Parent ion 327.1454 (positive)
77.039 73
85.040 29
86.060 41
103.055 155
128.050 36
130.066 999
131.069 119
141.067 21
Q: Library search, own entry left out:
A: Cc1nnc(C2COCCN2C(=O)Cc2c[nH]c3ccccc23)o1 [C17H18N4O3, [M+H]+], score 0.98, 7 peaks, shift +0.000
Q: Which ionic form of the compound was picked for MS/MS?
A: [M+H]+
Q: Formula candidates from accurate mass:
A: C9H20ClFN8O2 (-0.2 ppm), C17H18N4O3 (+0.7 ppm), C15H17F3N4O (+8.2 ppm); 47 CHNOPSFCl formulas within 10 ppm
Q: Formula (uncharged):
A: C17H18N4O3
Q: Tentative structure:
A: Cc1nnc(C2CN(C(=O)Cc3c[nH]c4ccccc34)CCO2)o1
Q: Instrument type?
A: Bruker timsTOF Pro 2
Q: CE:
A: 60 eV
Q: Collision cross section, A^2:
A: 173.4
